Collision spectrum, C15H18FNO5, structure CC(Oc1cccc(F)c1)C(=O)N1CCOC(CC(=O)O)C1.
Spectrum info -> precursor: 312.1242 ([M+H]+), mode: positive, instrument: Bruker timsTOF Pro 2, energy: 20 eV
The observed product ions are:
m/z;интенсивность
86.061;100
110.060;50
128.071;810
139.056;999
140.071;148
144.066;42
145.074;73
146.082;269
172.098;255
182.082;147
200.092;151
201.100;172
252.104;569
266.120;168
294.114;98
312.125;849
CCS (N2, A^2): 168.5
